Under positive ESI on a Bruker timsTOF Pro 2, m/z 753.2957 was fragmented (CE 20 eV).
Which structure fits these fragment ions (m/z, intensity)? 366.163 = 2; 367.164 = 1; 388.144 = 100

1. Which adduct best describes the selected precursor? [2M+Na]+
2. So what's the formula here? C21H20FN3O2
3. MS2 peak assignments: 388.144 C21H20FN3NaO2+
